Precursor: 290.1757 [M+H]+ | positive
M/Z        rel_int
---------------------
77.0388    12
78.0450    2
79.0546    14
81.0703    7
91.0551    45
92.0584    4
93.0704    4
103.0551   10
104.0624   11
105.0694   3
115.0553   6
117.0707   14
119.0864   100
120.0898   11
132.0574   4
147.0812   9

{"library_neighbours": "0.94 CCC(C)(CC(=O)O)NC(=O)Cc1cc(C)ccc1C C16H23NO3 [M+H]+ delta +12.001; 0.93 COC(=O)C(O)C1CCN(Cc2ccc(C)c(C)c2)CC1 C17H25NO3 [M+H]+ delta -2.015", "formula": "C17H23NO3", "fragments": "119.0864 C9H11+; 91.0551 C7H7+; 79.0546 C6H7+", "diagnostic_ions": "91.0551 = benzyl/tropylium, 77.0388 = phenyl", "smiles": "Cc1cc2c(cc1C)OC(C(=O)NCCC1CCCO1)C2", "name": "5,6-dimethyl-N-[2-(oxolan-2-yl)ethyl]-2,3-dihydro-1-benzofuran-2-carboxamide", "instrument": "Bruker timsTOF Pro 2", "collision_energy": "60 eV", "ccs": "173.8"}
